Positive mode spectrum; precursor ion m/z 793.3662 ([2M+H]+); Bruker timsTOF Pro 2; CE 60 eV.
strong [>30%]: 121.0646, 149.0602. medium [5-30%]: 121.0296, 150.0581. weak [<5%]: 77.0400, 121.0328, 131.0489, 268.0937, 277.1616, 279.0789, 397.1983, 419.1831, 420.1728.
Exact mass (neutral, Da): 396.1798
Give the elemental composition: C21H24N4O4
Peak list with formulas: 149.0602 C9H9O2+; 121.0646 C8H9O+; 121.0296 C7H5O2+
Structure, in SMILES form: CCCc1nc(-c2noc(C3CCCN3C(=O)c3ccccc3OCC)n2)co1
